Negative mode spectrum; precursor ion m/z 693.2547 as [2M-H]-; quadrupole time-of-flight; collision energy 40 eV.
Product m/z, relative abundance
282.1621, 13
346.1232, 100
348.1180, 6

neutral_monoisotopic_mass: 347.1304. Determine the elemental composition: C17H21N3O3S. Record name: 1-(4-cyanobenzenesulfonamido)-N-(prop-2-en-1-yl)cyclohexane-1-carboxamide. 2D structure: C1CCCC(NS(=O)(=O)c2ccc(C#N)cc2)(C(=O)NCC=C)C1.
